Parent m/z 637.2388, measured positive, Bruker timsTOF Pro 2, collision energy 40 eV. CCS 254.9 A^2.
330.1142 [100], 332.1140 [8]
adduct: [2M+Na]+
neutral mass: 307.1242
formula: C16H21NO3S
